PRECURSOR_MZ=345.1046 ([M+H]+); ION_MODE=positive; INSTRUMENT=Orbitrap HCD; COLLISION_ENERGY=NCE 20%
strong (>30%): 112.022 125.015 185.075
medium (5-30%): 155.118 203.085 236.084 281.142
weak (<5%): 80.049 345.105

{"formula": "C15H21ClN2O3S", "diagnostic_ions": "125.015 = chlorobenzyl", "rdbe": "6", "smiles": "CN(C)C(=O)C1CCN(S(=O)(=O)Cc2ccc(Cl)cc2)CC1"}
